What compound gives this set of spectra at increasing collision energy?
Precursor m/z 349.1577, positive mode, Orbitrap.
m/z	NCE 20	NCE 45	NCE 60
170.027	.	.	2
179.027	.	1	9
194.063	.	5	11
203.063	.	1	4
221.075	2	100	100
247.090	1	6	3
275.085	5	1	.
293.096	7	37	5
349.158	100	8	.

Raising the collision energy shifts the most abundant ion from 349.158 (C18H25N2O3S+) to 221.075 (C11H13N2OS+).
Adduct: [M+H]+
Formula: C18H24N2O3S
Smiles: c1nc2sc3c(c2c(=O)n1C(C)C(=O)OCCCC)CCC(C)C3
